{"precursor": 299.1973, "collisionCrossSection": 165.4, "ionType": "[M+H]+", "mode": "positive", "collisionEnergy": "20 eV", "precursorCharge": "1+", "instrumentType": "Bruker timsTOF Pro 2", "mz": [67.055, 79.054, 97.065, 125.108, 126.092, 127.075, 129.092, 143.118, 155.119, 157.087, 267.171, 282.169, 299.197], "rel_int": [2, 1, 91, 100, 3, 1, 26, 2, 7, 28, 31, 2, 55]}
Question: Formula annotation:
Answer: C15H26N2O4
Question: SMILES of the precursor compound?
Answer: COCC1(C(=O)N2CCCC(CC(N)=O)C2)CCOCC1
